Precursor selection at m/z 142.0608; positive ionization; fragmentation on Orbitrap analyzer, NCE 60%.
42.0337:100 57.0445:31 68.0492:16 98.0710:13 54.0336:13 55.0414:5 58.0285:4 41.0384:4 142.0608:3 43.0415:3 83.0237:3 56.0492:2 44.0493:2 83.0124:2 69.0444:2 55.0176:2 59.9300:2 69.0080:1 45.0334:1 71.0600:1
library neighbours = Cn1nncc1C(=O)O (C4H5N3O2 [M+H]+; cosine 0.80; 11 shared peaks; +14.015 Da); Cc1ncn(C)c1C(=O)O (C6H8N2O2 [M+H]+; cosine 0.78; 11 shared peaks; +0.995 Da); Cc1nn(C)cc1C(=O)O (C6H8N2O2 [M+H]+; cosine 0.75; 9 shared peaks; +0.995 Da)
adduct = [M+H]+
formula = C5H7N3O2
fragments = 98.0710 C4H8N3+
rdbe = 4
name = 1,4-dimethyl-1-1,2,3-triazole-5-carboxylic acid
smiles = Cc1nnn(C)c1C(=O)O
